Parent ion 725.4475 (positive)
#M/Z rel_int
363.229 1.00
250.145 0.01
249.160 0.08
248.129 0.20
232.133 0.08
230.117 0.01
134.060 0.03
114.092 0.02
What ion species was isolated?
[2M+H]+
Top-ranked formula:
C20H30N2O4
Detected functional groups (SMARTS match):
carboxylic acid, amide, tertiary amine, benzene ring, morpholine
Exam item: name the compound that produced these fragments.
4-({4-[(2,6-dimethylmorpholin-4-yl)methyl]phenyl}formamido)-4-methylpentanoic acid
Compound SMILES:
CC1CN(Cc2ccc(C(=O)NC(C)(C)CCC(=O)O)cc2)CC(C)O1
MS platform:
Bruker timsTOF Pro 2
Collision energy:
stepped 20/40/60 eV
CCS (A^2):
264.3
